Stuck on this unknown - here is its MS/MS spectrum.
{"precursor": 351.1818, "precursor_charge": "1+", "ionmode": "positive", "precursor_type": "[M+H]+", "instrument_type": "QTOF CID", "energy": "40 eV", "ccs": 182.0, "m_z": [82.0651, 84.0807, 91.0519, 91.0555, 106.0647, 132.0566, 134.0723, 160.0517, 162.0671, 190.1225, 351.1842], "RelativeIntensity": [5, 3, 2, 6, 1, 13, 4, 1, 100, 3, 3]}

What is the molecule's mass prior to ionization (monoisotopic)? 350.1743. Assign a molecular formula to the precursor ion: C20H23N4O2+. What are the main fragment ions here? 162.0671 C8H8N3O+; 132.0566 C7H6N3+; 91.0555 C7H7+. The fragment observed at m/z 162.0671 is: C8H8N3O+. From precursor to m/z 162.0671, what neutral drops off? C12H15NO. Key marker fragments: 91.0555 = benzyl/tropylium, 84.0807 = tetrahydropyridinium (piperidine type). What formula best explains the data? C20H22N4O2. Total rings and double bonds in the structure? 12. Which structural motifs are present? amide; benzene ring; pyridine; piperidine; pyrazole. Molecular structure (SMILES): Cc1[nH]nc2ncc(C(=O)N3CCC(OCc4ccccc4)CC3)cc12.
